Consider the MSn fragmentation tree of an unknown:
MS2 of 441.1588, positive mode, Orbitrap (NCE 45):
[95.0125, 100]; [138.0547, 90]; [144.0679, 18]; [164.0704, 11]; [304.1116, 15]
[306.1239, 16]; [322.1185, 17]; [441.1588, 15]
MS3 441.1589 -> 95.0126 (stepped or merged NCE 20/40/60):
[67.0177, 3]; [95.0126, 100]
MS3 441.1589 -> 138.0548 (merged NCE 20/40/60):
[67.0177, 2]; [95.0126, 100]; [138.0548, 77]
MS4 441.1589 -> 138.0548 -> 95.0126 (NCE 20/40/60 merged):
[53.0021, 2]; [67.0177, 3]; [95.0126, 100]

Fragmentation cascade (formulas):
C22H25N4O4S+ -(C17H22N4O2S)-> C5H3O2+
C22H25N4O4S+ -(C15H17N3O2S)-> C7H8NO2+ -(C2H5N)-> C5H3O2+
ADDUCT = [M+H]+
FORMULA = C22H24N4O4S
NAME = 2-[4-(FURAN-2-CARBONYL)PIPERAZIN-1-YL]-6-(PYRROLIDINE-1-SULFONYL)QUINOLINE
SMILES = O=C(c1ccco1)N1CCN(c2ccc3cc(S(=O)(=O)N4CCCC4)ccc3n2)CC1
